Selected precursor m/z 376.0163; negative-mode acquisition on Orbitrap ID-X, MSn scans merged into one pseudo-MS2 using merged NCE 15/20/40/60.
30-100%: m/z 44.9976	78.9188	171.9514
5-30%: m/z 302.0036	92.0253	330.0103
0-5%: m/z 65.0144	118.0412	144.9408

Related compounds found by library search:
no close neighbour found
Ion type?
[M+HCOO]-
So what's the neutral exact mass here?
331.0181
What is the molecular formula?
C12H10BrN7
Notable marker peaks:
78.9188 = bromide
Detected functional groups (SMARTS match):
pyridine, pyrimidine, aryl bromide
Candidate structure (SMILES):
Brc1cnc(NCc2cn(-c3ccncc3)nn2)nc1
